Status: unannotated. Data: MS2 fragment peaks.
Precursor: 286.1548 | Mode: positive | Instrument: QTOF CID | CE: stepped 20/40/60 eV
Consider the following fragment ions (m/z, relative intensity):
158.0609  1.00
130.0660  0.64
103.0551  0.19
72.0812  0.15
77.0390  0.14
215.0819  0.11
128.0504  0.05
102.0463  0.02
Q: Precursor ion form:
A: [M+H]+
Q: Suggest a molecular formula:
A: C16H19N3O2
Q: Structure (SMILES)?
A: N1(C(=O)CNC(=O)c2cccc3c2ccn3C)CCCC1
Q: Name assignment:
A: 1-methyl-N-[2-oxo-2-(pyrrolidin-1-yl)ethyl]-1H-indole-4-carboxamide
